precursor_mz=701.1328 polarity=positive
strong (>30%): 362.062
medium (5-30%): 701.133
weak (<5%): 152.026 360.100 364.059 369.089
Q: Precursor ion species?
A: [2M+Na]+
Q: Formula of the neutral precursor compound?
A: C14H17N3O3S2
Q: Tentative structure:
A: O=S(=O)(Nc1nnc(CC)s1)c1cccc2c1OC(C)(C)C2
Q: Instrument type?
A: Bruker timsTOF Pro 2
Q: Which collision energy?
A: stepped 20/40/60 eV
Q: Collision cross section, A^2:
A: 249.9
